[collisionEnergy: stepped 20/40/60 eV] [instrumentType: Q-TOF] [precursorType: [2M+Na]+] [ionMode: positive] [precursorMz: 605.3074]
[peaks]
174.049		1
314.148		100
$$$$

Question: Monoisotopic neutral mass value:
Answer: 291.1583
Question: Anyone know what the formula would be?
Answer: C15H21N3O3
Question: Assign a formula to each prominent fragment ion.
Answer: 314.148 C15H21N3NaO3+
Question: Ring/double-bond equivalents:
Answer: 7
